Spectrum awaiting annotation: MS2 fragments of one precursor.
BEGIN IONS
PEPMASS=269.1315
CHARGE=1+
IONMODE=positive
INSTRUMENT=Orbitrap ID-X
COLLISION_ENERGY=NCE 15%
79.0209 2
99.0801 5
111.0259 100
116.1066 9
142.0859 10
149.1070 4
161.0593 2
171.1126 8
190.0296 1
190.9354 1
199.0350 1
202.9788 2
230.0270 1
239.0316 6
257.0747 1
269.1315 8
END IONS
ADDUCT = [M+H]+
FORMULA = C13H20N2O2S
RDBE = 5
SMILES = Cc1ccsc1CNC(=O)NCC1CCOCC1
